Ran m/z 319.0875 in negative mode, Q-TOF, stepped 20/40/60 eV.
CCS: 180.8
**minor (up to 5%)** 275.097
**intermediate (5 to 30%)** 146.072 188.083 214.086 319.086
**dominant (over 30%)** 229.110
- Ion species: [M-H]-
- Elemental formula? C14H16N4O3S
- Candidate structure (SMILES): Cc1nn(C)c2ncc(C(=O)NC3(C(=O)O)CCSC3)cc12
- Title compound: 3-{1,3-dimethyl-1H-pyrazolo[3,4-b]pyridine-5-amido}thiolane-3-carboxylic acid
